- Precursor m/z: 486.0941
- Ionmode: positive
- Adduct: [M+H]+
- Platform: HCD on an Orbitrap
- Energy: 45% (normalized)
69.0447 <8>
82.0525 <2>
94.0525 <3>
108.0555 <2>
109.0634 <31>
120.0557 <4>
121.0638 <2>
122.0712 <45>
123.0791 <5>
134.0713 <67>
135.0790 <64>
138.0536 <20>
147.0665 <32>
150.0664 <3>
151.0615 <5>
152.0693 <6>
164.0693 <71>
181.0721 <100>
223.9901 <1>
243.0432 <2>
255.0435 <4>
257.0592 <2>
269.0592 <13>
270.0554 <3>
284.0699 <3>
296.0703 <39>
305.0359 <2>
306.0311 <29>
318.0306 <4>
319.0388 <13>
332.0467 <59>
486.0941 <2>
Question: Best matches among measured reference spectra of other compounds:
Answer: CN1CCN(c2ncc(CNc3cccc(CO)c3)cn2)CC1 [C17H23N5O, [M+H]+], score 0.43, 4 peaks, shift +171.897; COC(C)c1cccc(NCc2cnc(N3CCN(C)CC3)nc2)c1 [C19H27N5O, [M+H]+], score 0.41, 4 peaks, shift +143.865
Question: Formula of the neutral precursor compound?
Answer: C20H17Cl2N9O2
Question: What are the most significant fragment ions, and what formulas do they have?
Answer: 332.0467 C15H12Cl2N5+, 306.0311 C13H10Cl2N5+, 181.0721 C7H9N4O2+, 147.0665 C7H7N4+, 135.0790 C7H9N3+, 134.0713 C7H8N3+, 122.0712 C6H8N3+, 109.0634 C5H7N3+
Question: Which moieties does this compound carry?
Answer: nitro, benzene ring, pyridine, imidazole, pyrimidine, aryl chloride
Question: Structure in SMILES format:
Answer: Nc1nc(NCCNc2ncc(-n3ccnc3)c(-c3ccc(Cl)cc3Cl)n2)ccc1[N+](=O)[O-]
